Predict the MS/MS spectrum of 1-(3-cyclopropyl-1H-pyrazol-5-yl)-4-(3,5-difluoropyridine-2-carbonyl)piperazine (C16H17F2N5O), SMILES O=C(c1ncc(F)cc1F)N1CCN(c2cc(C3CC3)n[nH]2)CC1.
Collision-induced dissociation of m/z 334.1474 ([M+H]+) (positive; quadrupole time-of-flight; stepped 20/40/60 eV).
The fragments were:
30-100%:
114.0155 [C5H2F2N+] 334.1483 [C16H18F2N5O+]
5-30%:
141.0263 [C6H3F2N2+] 142.0103 [C6H2F2NO+] 150.1028 [C8H12N3+] 185.0524 [C8H7F2N2O+] 211.0678 [C10H9F2N2O+] 271.0995 [C14H12FN4O+]
CCS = 172.8
